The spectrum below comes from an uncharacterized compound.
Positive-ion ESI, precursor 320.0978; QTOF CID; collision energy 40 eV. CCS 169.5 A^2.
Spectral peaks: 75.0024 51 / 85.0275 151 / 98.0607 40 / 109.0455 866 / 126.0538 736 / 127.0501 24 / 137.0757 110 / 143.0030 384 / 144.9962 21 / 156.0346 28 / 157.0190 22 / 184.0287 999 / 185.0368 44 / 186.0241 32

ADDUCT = [M+H]+
FORMULA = C14H14FN5OS
GROUPS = phenol; thioether; benzene ring; aryl fluoride
NAME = 3-{[1-(4-fluorophenyl)propyl]sulfanyl}-6-methyl-[1,2,4]triazolo[4,3-b][1,2,4]triazin-7-ol
SMILES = CCC(Sc1nnc2nc(O)c(C)nn12)c1ccc(F)cc1
